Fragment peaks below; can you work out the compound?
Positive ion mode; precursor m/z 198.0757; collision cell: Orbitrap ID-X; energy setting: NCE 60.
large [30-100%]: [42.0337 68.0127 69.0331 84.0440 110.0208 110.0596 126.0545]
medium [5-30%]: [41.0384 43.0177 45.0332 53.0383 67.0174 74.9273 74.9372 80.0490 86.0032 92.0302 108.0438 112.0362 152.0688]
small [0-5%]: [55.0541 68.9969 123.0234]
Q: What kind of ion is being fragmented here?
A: [M+H]+
Q: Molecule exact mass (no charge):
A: 197.0688
Q: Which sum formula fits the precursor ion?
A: C9H12NO4+
Q: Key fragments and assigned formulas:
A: 126.0545 C6H8NO2+, 110.0596 C6H8NO+, 84.0440 C4H6NO+
Q: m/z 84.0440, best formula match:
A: C4H6NO+
Q: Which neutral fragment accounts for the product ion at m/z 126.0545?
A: C3H4O2
Q: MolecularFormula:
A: C9H11NO4
Q: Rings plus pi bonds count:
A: 5
Q: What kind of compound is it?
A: Organic acids and derivatives / Carboxylic acids and derivatives
Q: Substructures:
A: carboxylic acid, phenol, pyridine
Q: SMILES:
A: Cc1cc(O)cc(=O)n1C(C)C(=O)O
